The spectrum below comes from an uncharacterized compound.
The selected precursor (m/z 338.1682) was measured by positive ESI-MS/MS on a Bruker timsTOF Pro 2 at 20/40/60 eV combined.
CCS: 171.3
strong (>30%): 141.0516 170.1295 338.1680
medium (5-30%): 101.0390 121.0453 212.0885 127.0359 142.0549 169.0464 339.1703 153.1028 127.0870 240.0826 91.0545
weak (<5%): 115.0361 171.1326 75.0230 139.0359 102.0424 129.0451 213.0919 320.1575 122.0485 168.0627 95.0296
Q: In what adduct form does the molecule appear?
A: [M+H]+
Q: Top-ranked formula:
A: C17H21F2N3O2
Q: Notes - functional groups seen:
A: amide, benzene ring, aryl fluoride
Q: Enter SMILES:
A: CC(NC(=O)CCc1cccc(F)c1F)c1nc(C(C)(C)C)no1
Q: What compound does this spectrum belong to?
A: N-[1-(3-tert-butyl-1,2,4-oxadiazol-5-yl)ethyl]-3-(2,3-difluorophenyl)propanamide
